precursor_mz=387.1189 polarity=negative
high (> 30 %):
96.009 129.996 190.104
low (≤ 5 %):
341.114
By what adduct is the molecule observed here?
[M+HCOO]-
What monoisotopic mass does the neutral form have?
342.1214
Formulas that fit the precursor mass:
C16H20F2N2O2S (-1.9 ppm), C18H24ClFOS (-3.9 ppm), C7H19F4N6O3P (+4.3 ppm), C9H23N6O4PS (-9.4 ppm), C16H15FN6O2 (-9.8 ppm); 77 CHNOPSFCl formulas within 10 ppm
Formula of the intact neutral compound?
C16H20F2N2O2S
Peak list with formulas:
190.104 C12H13FN-; 129.996 C4H4NO2S-
What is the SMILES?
NC(=O)CSCC(=O)NCC1(c2c(F)cccc2F)CCCC1
Instrument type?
Bruker timsTOF Pro 2
Which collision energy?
stepped 20/40/60 eV
CCS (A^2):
181.5
